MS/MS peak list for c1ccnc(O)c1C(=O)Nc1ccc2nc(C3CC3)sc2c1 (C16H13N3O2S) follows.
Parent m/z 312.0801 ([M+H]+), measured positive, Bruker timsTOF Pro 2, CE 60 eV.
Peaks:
x: 80.051, y: 52, annotation: C5H6N+; x: 119.061, y: 15; x: 124.022, y: 49; x: 150.026, y: 100, annotation: C7H6N2S+; x: 163.033, y: 39, annotation: C8H7N2S+; x: 175.034, y: 15, annotation: C9H7N2S+; x: 176.041, y: 44, annotation: C9H8N2S+; x: 191.065, y: 81, annotation: C10H11N2S+
CCS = 174.3
